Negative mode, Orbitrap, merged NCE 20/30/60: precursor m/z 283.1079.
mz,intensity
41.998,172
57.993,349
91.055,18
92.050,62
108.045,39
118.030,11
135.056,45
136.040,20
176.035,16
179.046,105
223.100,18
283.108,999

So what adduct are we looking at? [M-H]-. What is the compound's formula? C16H16N2O3. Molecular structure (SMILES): O=C(NO)c1cccc(C(=O)NCCc2ccccc2)c1.
